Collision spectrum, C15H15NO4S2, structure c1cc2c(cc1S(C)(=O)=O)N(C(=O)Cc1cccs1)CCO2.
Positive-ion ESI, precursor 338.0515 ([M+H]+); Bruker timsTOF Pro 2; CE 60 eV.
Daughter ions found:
97.0111 / 100
104.0498 / 19
105.0576 / 24
119.0372 / 26
120.0450 / 42
133.0529 / 29
134.0613 / 12
135.0686 / 20
